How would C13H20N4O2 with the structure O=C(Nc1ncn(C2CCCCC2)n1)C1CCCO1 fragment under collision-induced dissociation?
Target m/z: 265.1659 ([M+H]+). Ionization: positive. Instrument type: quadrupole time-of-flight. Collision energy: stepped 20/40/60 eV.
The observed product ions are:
* mz=71.050 | relInt=32.4
* mz=83.086 | relInt=5.0
* mz=85.051 | relInt=73.8
* mz=111.031 | relInt=3.7
* mz=165.077 | relInt=3.8
* mz=167.130 | relInt=16.1
* mz=183.088 | relInt=100.0
* mz=265.167 | relInt=98.0
CCS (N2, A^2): 165.4
